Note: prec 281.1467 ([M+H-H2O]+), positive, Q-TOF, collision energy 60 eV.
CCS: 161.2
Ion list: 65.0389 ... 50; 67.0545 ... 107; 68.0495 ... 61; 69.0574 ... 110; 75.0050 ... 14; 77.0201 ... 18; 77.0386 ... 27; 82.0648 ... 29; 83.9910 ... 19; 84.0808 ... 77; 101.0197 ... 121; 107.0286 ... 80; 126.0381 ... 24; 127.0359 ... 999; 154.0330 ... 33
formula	C15H20F2N2O2
smiles	CC(CNC(=O)NCC(O)C1CC1)c1ccc(F)c(F)c1
